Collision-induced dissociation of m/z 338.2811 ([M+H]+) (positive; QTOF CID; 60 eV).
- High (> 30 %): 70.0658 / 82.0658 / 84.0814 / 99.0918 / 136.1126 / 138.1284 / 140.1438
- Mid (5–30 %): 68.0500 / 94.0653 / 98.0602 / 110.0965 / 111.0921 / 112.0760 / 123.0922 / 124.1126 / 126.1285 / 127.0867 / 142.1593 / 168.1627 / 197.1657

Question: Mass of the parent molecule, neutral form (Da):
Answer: 337.2729
Question: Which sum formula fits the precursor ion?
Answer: C19H36N3O2+
Question: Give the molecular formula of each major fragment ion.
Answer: 140.1438 C9H18N+, 136.1126 C9H14N+, 82.0658 C5H8N+
Question: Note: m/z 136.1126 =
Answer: C9H14N+
Question: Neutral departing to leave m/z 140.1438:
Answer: C10H18N2O2
Question: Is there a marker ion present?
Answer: 84.0814 = tetrahydropyridinium (piperidine type)
Question: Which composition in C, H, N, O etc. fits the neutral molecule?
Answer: C19H35N3O2
Question: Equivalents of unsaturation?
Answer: 4
Question: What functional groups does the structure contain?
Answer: lactam, tertiary amine, piperidine, morpholine
Question: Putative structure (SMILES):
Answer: O1CCN(C2CCN(C3CCCN(CC(C)(C)C)C3=O)CC2)CC1
Question: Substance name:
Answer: 1'-(2,2-dimethylpropyl)-4-(morpholin-4-yl)-[1,3'-bipiperidin]-2'-one
